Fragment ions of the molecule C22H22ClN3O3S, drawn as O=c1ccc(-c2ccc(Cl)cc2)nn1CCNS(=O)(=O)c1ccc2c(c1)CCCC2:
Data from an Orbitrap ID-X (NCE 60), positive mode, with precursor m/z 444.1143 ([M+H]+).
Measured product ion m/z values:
91.0541 39.4%
116.0619 7.7%
129.0698 9.9%
130.0775 10.2%
131.0854 13.5%
149.0960 14.6%
159.0915 35.2%
164.0260 4.2%
169.0761 5.1%
179.0525 27.7%
188.0263 3.5%
192.0210 6.9%
205.0528 7.3%
207.0321 8.9%
232.0637 32.5%
233.0476 100.0%
